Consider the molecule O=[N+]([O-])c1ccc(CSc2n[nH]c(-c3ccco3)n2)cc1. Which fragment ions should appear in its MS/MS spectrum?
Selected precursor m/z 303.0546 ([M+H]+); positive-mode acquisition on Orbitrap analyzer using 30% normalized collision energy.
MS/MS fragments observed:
303.055:13 C13H11N4O3S+;257.062:30 C13H11N3OS+;256.054:10 C13H10N3OS+;224.082:9;167.015:100 C6H5N3OS+
136.039:44 C7H6NO2+;106.041:39 C7H6O+;91.054:7 C7H7+;78.046:18 C6H6+
